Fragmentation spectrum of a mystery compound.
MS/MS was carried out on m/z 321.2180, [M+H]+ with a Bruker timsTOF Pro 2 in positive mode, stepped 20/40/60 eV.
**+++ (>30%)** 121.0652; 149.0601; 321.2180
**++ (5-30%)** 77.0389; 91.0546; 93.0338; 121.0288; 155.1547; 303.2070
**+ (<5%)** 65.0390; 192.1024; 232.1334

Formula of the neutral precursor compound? C18H28N2O3. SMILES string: CCOc1cccc(C(=O)N2CCN(CC(C)(C)O)CC2C)c1.
